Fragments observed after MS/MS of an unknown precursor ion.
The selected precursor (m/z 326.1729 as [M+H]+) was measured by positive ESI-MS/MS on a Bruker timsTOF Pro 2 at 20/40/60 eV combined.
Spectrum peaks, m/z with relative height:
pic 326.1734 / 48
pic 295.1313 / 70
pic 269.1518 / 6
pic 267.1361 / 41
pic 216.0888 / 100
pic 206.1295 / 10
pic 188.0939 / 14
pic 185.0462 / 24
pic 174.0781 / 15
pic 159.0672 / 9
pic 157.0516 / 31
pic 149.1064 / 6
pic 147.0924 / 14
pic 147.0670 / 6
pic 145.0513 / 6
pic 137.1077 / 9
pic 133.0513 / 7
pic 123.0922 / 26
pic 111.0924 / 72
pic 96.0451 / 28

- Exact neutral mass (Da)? 325.1651
- State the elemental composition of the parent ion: C16H20N7O+
- Can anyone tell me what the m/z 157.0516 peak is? C8H5N4+
- Write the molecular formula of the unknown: C16H19N7O
- Which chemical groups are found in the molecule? lactam, aniline nitrogen, nitrile, pyrazole
- Deduced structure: Cc1nn(C)c(C)c1C1C(Nc2cnc(C#N)cn2)CC(=O)N1C
